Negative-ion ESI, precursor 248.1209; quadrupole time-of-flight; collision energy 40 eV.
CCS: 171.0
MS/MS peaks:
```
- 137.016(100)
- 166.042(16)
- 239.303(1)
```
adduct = [M-H]-
formula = C13H16FN3O
fragments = 166.042 C7H5FN3O-, 137.016 C6H2FN2O-
smiles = O=C(Nc1ccc(F)nc1)N1CC(C2CCC2)C1
name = 3-cyclobutyl-N-(6-fluoropyridin-3-yl)azetidine-1-carboxamide
